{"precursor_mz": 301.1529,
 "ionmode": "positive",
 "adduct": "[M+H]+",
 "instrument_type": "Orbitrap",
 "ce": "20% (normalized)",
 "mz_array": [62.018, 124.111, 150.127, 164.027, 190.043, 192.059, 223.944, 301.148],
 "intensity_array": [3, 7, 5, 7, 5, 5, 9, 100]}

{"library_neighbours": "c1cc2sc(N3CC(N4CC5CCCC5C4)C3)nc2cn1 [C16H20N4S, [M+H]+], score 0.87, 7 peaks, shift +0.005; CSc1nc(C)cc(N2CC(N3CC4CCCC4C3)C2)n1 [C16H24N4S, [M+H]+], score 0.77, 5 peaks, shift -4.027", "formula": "C15H19F3N2O", "rdbe": "6", "smiles": "C1CC(C(F)(F)F)CCN1CC(=O)NCc1ccccc1"}
